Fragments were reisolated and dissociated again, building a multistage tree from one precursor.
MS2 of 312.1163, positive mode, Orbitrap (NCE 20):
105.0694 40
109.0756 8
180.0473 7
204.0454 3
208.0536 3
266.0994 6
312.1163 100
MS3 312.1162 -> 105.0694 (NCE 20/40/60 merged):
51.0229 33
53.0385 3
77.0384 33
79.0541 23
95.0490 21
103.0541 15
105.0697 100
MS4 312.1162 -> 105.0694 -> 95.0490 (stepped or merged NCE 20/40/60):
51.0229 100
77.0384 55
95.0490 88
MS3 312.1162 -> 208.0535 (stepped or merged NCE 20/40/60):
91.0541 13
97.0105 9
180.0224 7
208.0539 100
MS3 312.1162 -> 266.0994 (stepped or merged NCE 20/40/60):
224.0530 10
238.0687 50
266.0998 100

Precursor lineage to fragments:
C17H18N3OS+ -(C9H9N3OS)-> C8H9+
C17H18N3OS+ -(C8H8)-> C9H10N3OS+
C17H18N3OS+ -(H2N2O)-> C17H16NS+
1. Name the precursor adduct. [M+H]+
2. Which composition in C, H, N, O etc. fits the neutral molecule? C17H17N3OS
3. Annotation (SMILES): O=c1c2c3c(sc2nnn1CCc1ccccc1)CCCC3
4. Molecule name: 3-(2-phenylethyl)-5,6,7,8-tetrahydro[1]benzothieno[2,3-d][1,2,3]triazin-4(3H)-one
